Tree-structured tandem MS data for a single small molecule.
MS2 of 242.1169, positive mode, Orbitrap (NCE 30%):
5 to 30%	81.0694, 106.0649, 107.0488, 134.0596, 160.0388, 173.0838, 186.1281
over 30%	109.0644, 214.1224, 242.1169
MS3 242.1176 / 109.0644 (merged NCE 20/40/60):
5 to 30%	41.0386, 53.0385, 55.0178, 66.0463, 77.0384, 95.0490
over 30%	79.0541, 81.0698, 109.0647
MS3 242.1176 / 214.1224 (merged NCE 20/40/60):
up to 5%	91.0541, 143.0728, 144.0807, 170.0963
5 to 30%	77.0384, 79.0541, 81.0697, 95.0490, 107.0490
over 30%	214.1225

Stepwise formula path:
C15H16NO2+, minus C8H7NO gives C7H9O+
C15H16NO2+, minus CO gives C14H16NO+
ADDUCT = [M+H-H2O]+
FORMULA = C15H17NO3
SMILES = C(=O)(Nc1ccc(C)c(C(=O)O)c1)C1C2CCCC21
